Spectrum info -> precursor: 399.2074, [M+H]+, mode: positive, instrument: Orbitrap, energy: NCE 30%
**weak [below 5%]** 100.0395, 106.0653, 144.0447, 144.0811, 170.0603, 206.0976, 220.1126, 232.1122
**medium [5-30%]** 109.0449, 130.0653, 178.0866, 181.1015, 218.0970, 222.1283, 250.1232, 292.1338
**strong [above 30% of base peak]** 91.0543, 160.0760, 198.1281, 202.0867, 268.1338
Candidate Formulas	C15H31FN4O5S (+0.5 ppm), C18H28ClFN6O (+1.0 ppm), C14H29F2N6O3P (-1.4 ppm), C26H26N2O2 (+1.7 ppm), C16H33ClFN4O2P (-3.1 ppm); 40 CHNOPSFCl formulas within 5 ppm
Formula	C26H26N2O2
Fragments	268.1338 C17H18NO2+; 222.1283 C16H16N+; 202.0867 C12H12NO2+; 198.1281 C14H16N+; 181.1015 C14H13+; 160.0760 C10H10NO+; 130.0653 C9H8N+; 91.0543 C7H7+
Diagnostic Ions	130.0653 = indolylmethyl (quinolinium), 91.0543 = benzyl/tropylium
Smiles	c1(CN(Cc2ccccc2)C(Cc2c[nH]c3ccccc23)C(=O)OC)ccccc1
Name	TRPM8 antagonist 2
